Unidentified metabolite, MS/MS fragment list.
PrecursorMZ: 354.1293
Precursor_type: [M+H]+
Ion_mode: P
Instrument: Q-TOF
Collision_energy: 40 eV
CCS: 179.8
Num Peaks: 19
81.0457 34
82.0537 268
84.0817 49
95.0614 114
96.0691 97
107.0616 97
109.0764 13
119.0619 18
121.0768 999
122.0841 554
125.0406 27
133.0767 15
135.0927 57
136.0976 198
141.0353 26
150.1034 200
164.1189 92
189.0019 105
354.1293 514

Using [M+H]+, the arithmetic 354.1293 - 1.0073 gives 353.1220 Da for M.
81 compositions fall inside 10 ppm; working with C16H20FN3O3S (+3.1 ppm; RDBE 8).
Identify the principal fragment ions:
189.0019 C7H6FO3S+, loss of C9H15N3
122.0841 C7H10N2+, loss of C9H11FNO3S
96.0691 C5H8N2+, loss of C11H13FNO3S
84.0817 C5H10N+, loss of C11H11FN2O3S
82.0537 C4H6N2+, loss of C12H15FNO3S
Cleavage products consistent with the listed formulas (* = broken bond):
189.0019 *S(=O)(=O)c1ccc(OC)c(F)c1
122.0841 *C1CCc2nccn2C1
This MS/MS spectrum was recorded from COc1ccc(S(=O)(=O)N(C)CC2CCc3nccn3C2)cc1F, which has the formula C16H20FN3O3S.
Isomers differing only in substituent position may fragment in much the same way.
